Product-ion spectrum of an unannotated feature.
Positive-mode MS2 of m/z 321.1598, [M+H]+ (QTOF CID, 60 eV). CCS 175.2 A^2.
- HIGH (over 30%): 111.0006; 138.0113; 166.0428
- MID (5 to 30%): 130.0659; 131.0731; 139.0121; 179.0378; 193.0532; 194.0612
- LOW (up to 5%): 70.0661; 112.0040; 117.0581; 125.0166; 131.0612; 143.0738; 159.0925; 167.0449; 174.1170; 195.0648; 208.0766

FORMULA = C15H21ClN6
SMILES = n1nnn(CCC)c1CN1CCN(c2cccc(Cl)c2)CC1
NAME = 1-(3-chlorophenyl)-4-[(1-propyl-1H-1,2,3,4-tetrazol-5-yl)methyl]piperazine
